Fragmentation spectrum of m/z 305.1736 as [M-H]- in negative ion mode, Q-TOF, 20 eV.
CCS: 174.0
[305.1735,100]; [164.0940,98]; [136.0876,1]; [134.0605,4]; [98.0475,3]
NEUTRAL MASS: 306.1804
CANDIDATE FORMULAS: C14H22N6O2 (+1.5 ppm), C19H27FS (-2.9 ppm), C9H23ClN10 (+4.3 ppm), C13H27ClN4O2 (-4.5 ppm); 19 CHNOPSFCl formulas within 10 ppm
FORMULA: C14H22N6O2
GROUPS: amide
SMILES: CC1=C(C(=O)NCC2CCCOC2)C(C)n2nnnc2N1C
